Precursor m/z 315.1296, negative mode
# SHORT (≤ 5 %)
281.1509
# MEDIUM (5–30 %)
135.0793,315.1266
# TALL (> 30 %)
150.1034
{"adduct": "[M-H]-", "formula": "C16H20N4OS", "smiles": "Cn1nc2c(c1NC(=O)CSCc1cccnc1)CCCC2", "name": "N-(2-methyl-4,5,6,7-tetrahydro-2H-indazol-3-yl)-2-{[(pyridin-3-yl)methyl]sulfanyl}acetamide", "instrument": "Bruker timsTOF Pro 2", "collision_energy": "20/40/60 eV combined", "ccs": "185.2"}
